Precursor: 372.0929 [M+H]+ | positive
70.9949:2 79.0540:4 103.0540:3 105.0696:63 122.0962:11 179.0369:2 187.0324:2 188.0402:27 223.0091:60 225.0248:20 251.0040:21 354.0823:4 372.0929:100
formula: C19H18ClN3OS
neutral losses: H2O (water) to 354.0823
smiles: C(CNC(=O)Cc1csc(Nc2cccc(Cl)c2)n1)c1ccccc1
instrument: Orbitrap ID-X
collision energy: merged NCE 20/30/60
